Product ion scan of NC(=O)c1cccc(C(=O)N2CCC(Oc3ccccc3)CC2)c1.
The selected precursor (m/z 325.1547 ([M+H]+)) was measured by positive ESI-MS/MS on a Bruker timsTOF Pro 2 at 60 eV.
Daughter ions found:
strong (>30%): 75.023 92.050 103.019 120.045 148.040
medium (5-30%): 74.016 189.067
weak (<5%): 77.039 93.034 105.034 116.050 132.046 134.061 160.040 214.086
